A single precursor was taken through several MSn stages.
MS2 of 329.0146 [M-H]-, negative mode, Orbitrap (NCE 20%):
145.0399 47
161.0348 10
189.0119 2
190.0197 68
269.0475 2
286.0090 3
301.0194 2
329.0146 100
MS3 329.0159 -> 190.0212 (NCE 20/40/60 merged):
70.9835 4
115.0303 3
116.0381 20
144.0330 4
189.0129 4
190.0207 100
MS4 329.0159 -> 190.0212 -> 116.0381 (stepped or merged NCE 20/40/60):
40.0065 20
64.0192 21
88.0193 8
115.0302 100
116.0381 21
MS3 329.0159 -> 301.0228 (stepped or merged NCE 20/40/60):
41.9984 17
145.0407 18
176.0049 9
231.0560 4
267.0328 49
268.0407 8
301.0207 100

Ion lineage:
C16H10ClN2O2S- -(C7H4ClO)-> C9H6N2OS- -(C2H2OS)-> C7H4N2-
C16H10ClN2O2S- -(CO)-> C15H10ClN2OS-
Predicted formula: C16H11ClN2O2S. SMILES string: O=C(CSc1nc(=O)c2ccccc2[nH]1)c1ccc(Cl)cc1.
